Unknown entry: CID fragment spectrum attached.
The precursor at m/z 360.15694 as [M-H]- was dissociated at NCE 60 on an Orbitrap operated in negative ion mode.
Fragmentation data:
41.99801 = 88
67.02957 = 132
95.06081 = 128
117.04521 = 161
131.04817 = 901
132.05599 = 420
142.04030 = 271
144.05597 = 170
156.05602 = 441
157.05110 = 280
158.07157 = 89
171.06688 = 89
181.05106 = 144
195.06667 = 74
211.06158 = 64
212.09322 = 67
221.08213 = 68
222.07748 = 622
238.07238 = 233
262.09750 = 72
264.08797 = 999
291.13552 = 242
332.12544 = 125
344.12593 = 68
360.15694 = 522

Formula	C19H19N7O
Name	1-(1H-1,3-BENZODIAZOL-2-YL)-4-(1-ETHYL-1H-PYRAZOL-4-YL)-3-METHYL-1H,4H,5H,6H,7H-PYRAZOLO[3,4-B]PYRIDIN-6-ONE
Smiles	CCn1cc(C2CC(=O)Nc3c2c(C)nn3-c2nc3ccccc3[nH]2)cn1
